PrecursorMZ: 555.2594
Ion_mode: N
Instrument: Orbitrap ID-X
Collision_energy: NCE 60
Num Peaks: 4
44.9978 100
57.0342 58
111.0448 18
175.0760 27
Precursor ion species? [M+HCOO]-. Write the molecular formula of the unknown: C30H38O7. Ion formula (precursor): C31H39O9-. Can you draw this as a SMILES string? C=C1C(=O)OC2CC(C)C3(O)C=C(C(C)=O)C4(CC3CC12)C(=O)OC1CC(C)C(CCC(C)=O)=CCC14.
